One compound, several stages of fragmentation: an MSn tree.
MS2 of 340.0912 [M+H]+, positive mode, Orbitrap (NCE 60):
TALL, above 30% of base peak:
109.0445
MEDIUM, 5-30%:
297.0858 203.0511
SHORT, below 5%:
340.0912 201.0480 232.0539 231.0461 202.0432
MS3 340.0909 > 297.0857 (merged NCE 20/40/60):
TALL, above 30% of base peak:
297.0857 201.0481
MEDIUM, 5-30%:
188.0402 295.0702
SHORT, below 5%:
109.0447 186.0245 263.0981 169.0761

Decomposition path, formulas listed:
C18H15FN3OS+ -(CHNO)-> C17H14FN2S+
Formula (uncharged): C18H14FN3OS. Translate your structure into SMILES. Cc1cc(C)c2c(n1)sc1c(=O)n(Cc3ccc(F)cc3)cnc12.
